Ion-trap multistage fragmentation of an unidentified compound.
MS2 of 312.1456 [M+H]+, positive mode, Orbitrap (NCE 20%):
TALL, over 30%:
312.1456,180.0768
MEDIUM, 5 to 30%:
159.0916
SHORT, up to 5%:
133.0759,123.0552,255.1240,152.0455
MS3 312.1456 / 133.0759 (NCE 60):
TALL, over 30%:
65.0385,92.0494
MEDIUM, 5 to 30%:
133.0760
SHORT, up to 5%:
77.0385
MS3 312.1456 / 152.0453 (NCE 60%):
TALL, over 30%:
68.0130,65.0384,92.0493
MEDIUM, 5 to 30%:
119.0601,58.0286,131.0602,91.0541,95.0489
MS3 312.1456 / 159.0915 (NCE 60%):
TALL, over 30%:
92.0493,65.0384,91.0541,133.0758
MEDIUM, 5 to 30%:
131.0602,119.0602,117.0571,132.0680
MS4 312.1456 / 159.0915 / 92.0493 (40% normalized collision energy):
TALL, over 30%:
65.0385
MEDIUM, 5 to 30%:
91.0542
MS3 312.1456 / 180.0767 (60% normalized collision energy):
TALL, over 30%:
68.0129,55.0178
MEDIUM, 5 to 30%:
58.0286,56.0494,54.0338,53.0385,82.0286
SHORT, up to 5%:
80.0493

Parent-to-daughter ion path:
C16H18N5O2+, minus C8H9N3O2 gives C8H9N2+
C16H18N5O2+, minus C10H12N2 gives C6H6N3O2+
C16H18N5O2+, minus C6H7N3O2 gives C10H11N2+
C16H18N5O2+, minus C8H8N2 gives C8H10N3O2+
1. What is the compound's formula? C16H17N5O2
2. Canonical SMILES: c1ccc2c(c1)nc(C)n2C1CN(c2cc(=O)n(C)c(=O)[nH]2)C1
